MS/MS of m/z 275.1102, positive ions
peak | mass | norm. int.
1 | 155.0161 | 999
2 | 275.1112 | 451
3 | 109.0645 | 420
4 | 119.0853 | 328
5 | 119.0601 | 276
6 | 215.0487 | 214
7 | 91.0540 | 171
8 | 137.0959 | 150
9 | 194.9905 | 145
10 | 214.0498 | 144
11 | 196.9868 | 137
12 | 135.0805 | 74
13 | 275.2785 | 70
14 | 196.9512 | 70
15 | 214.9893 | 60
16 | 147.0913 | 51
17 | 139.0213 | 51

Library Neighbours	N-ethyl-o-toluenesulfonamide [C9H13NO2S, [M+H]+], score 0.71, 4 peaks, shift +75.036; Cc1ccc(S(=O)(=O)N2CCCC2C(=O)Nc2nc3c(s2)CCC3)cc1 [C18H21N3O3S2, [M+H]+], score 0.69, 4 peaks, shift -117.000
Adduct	[M+H]+
Candidate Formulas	C16H18O2S (+0.6 ppm), C8H14N6O5 (+1.3 ppm), C11H21F3S2 (-2.8 ppm), C13H19FO3S (-3.5 ppm), C13H16F2O4 (+4.6 ppm); 14 CHNOPSFCl formulas within 5 ppm
Formula	C16H18O2S
Class	Benzene and substituted derivatives / Toluenes
Groups	sulfone; benzene ring
Smiles	Cc1ccc(S(=O)(=O)c2c(C)cc(C)cc2C)cc1
Instrument	Orbitrap ID-X
Collision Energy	NCE 20%
